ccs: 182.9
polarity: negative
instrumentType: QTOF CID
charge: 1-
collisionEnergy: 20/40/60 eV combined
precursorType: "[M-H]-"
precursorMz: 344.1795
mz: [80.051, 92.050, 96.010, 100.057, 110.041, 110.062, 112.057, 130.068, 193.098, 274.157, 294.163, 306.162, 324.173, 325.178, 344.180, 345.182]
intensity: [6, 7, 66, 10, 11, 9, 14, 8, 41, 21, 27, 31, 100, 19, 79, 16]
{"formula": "C16H25F2N3O3", "precursor_ion": "C16H24F2N3O3-", "fragments": "324.173 C16H23FN3O3-; 306.162 C16H21FN3O2-; 294.163 C15H21FN3O2-; 193.098 C10H13N2O2-; 112.057 C6H7FN-", "smiles": "CCC(CC)c1cc(CNC(=O)N2CCC(F)(F)C(CO)C2)on1"}
